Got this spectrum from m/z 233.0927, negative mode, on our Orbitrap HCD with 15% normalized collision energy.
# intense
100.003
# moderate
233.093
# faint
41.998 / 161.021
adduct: [M-H]-
formula: C12H14N2O3
fragments: 100.003 C3H2NO3-
smiles: O=C(O)CNC(=O)N1CCc2ccccc2C1
